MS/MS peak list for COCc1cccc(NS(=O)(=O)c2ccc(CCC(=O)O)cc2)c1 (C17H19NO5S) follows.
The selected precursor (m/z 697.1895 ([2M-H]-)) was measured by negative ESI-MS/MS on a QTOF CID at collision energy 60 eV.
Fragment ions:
136.0767	17	C8H10NO-
139.9937	3	C6H4O2S-
141.0017	3	C6H5O2S-
167.0170	17	C8H7O2S-
168.0250	40	C8H8O2S-
200.0385	7	C8H10NO3S-
240.1387	2
304.1011	24	C16H18NO3S-
348.0909	100	C17H18NO5S-
Collision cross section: 242.7
